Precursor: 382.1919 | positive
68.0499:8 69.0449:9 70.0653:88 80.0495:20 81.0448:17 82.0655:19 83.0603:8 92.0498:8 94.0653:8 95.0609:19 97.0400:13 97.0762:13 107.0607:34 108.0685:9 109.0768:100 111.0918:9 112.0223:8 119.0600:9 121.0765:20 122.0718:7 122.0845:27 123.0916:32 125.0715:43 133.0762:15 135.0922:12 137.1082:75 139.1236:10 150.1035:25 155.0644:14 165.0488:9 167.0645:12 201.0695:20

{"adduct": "[M+H]+", "neutral_mass": "381.1835", "candidate_formulas": "C23H28NO2P (-3.0 ppm), C17H27N5O3S (+3.1 ppm), C24H28ClNO (-3.5 ppm), C14H29ClFN7S (-8.3 ppm), C17H30F2NO4P (-9.0 ppm); 60 CHNOPSFCl formulas within 10 ppm", "formula": "C17H27N5O3S", "precursor_ion": "C17H28N5O3S+", "groups": "sulfonamide, pyrazole", "smiles": "CCc1nn(C)c(CC)c1S(=O)(=O)NC1CCOC1c1cnn(CC)c1", "instrument": "Bruker timsTOF Pro 2", "collision_energy": "60 eV", "ccs": "193.2"}
